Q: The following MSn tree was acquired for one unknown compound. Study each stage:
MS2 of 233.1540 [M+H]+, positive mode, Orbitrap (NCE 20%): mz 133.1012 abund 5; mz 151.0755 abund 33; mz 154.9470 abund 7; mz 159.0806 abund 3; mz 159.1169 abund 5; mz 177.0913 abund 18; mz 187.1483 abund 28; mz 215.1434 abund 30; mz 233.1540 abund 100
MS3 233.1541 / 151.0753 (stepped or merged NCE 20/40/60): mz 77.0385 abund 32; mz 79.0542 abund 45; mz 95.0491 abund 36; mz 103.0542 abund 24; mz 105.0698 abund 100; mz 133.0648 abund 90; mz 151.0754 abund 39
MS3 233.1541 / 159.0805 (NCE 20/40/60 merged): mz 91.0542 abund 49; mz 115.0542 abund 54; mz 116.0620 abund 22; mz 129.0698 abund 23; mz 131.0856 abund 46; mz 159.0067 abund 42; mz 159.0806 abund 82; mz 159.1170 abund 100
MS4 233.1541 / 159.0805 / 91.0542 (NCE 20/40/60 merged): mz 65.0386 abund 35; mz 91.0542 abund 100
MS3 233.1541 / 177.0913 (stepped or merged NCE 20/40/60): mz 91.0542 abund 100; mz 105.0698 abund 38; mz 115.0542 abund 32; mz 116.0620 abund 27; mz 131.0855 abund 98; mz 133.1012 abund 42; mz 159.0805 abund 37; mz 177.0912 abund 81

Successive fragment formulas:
C15H21O2+, minus C6H10 gives C9H11O2+
C15H21O2+, minus C4H10O gives C11H11O+, minus C4H4O gives C7H7+
C15H21O2+, minus C4H8 gives C11H13O2+
Question: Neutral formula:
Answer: C15H20O2
Question: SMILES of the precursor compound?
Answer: C=C1CCCC2(C)CC3OC(=O)C(C)=C3CC12
Question: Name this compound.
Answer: Atractylenolide II
